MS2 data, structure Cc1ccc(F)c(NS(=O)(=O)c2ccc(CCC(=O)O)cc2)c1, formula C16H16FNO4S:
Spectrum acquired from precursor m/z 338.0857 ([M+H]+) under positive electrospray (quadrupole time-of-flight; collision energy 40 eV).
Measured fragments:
125.064	100
124.056	16	C7H7FN+
107.050	13
103.054	6	C8H7+
149.060	4	C9H9O2+
140.050	3
131.049	3	C9H7O+
Ion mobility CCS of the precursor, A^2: 164.2
